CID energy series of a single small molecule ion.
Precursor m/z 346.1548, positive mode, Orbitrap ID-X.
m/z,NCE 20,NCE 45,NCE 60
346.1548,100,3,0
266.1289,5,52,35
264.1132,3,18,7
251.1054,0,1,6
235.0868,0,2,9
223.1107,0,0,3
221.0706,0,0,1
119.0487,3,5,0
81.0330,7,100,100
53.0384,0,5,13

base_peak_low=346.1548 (C21H20N3O2+); base_peak_high=81.0330 (C5H5O+)
adduct	[M+H]+
fragments	266.1289 C16H16N3O+, 264.1132 C16H14N3O+, 81.0330 C5H5O+, 53.0384 C4H5+
formula	C21H19N3O2
name	N-[(FURAN-2-YL)METHYL]-2-(4-METHOXYPHENYL)-N-METHYLQUINAZOLIN-4-AMINE
smiles	COc1ccc(-c2nc(N(C)Cc3ccco3)c3ccccc3n2)cc1
